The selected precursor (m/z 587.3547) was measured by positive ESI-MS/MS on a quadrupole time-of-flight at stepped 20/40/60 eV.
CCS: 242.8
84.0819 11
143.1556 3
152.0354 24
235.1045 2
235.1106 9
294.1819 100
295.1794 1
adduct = [2M+H]+
formula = C15H23N3O3
diagnostic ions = 84.0819 = tetrahydropyridinium (piperidine type)
groups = amide; methoxy; secondary amine; pyridine; piperidine
smiles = COc1cc(=O)[nH]cc1C(=O)N1CCCC(NC(C)C)C1
